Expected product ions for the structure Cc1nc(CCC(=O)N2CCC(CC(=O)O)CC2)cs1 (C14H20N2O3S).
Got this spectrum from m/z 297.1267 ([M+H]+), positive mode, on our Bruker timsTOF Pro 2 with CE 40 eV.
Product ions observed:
strong (>30%): 112.022 [C5H6NS+] 126.038 [C6H8NS+] 154.033 [C7H8NOS+]
medium (5-30%): 70.995 85.011 144.103 [C7H14NO2+] 156.029
weak (<5%): 82.065 [C5H8N+] 114.018 128.034
